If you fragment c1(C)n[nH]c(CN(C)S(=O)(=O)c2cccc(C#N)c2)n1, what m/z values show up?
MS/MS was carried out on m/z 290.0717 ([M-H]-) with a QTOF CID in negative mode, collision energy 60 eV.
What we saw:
mz: 63.963 64.971 89.028 93.998 102.035 115.030 116.038 118.030 120.999 129.045 131.061 148.993
RelativeIntensity: 6 5 5 7 100 8 6 9 9 10 22 2
CCS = 160.1
